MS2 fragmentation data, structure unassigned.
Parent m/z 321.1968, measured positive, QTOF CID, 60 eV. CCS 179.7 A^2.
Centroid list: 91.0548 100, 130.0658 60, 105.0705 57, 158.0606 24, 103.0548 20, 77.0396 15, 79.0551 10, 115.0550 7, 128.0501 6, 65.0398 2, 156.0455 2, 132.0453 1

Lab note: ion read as [M+H]+, so M = 321.1968 - 1.0073 = 320.1895 Da.
19 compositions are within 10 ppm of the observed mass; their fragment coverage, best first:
C18H25FN2O2 -1.5 ppm, 91%
C21H24N2O +2.1 ppm, 91%
C18H28N2OS -8.5 ppm, 91%
C14H21FN8 +6.9 ppm, 83%
Rather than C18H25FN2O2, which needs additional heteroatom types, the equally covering C21H24N2O is selected (+2.1 ppm, RDBE 11).
The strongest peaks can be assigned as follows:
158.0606 C10H8NO+, loss of C11H17N
130.0658 C9H8N+, loss of C12H17NO
105.0705 C8H9+, loss of C13H16N2O
103.0548 C8H7+, loss of C13H18N2O
91.0548 C7H7+, loss of C14H18N2O; benzyl/tropylium
79.0551 C6H7+, loss of C15H18N2O
77.0396 C6H5+, loss of C15H20N2O; phenyl
Bond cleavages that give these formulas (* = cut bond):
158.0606 *Cc1cc2ccccc2[nH]c1=O
91.0548 *C(*)c1ccccc1
79.0551 *c1ccccc1
77.0396 *c1ccccc1
We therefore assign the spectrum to CC(C)(C)C(NCc1cc2ccccc2[nH]c1=O)c1ccccc1, a compound of formula C21H24N2O.
